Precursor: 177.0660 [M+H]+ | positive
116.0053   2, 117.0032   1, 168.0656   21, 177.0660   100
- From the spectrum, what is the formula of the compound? C9H8N2O2
- RDBE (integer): 7
- MS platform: Orbitrap ID-X
- Which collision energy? NCE 20
